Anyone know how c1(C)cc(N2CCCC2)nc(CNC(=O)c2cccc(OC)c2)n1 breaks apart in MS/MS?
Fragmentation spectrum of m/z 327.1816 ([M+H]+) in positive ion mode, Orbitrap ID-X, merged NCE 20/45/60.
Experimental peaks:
(70.0648, 29.9), (77.0382, 3.2), (95.0487, 2.8), (107.0488, 3.8), (107.0600, 4.9), (125.0593, 13.9), (135.0437, 38.3), (176.1180, 15.1), (309.1710, 12.0), (327.1811, 100.0)
